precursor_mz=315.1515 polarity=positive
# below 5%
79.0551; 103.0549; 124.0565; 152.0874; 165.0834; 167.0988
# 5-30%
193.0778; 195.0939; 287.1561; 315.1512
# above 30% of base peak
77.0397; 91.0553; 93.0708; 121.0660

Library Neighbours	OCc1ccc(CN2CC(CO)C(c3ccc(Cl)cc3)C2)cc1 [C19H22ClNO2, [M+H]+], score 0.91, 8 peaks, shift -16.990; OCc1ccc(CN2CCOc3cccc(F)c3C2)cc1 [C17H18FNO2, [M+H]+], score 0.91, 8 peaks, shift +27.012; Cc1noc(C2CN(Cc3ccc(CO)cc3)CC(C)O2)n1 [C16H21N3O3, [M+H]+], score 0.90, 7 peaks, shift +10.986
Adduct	[M+H]+
Neutral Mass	314.1431
Candidate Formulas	C19H23O2P (+2.1 ppm), C18H19FN2O2 (+3.7 ppm), C13H25F2O4P (-5.2 ppm); 40 CHNOPSFCl formulas within 10 ppm
Formula	C18H19FN2O2
Fragments	287.1561 C17H20FN2O+, 195.0939 C10H12FN2O+, 193.0778 C10H10FN2O+
Neutral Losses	CO (carbon monoxide) to 287.1561
Groups	lactam; alcohol; tertiary amine; benzene ring; piperazine; aryl fluoride
Smiles	c1cc(CO)ccc1CN1CCNC(=O)C1c1ccccc1F
Name	3-(2-fluorophenyl)-4-{[4-(hydroxymethyl)phenyl]methyl}piperazin-2-one
Instrument	Bruker timsTOF Pro 2
Collision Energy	stepped 20/40/60 eV
Ccs	174.0
